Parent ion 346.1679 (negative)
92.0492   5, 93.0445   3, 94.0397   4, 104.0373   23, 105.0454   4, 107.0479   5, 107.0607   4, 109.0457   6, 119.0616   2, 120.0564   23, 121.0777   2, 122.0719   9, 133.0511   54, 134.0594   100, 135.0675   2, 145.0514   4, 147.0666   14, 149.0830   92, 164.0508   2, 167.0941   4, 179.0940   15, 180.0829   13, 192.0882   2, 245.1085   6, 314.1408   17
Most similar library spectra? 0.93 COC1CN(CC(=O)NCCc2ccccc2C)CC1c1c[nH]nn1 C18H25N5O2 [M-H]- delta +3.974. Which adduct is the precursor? [M-H]-. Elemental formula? C17H22FN5O2. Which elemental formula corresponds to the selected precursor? C17H21FN5O2-. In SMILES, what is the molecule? COC1CN(CC(=O)NCc2ccc(C)c(F)c2)CC1c1c[nH]nn1. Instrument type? Bruker timsTOF Pro 2. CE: 40 eV. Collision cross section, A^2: 257.2.
